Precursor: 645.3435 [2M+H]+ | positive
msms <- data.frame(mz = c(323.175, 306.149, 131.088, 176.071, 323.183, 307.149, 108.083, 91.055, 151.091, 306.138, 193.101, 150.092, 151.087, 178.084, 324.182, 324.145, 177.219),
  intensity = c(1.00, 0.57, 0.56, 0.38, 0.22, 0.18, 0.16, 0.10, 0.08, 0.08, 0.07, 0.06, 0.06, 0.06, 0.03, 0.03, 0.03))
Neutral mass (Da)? 322.1681. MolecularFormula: C20H22N2O2. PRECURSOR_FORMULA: C40H45N4O4+. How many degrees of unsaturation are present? 11. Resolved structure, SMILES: Cc1c(NC(=O)CC2CCCc3ccccc32)cccc1C(N)=O. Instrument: Bruker timsTOF Pro 2. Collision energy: 20/40/60 eV combined. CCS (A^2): 258.8.
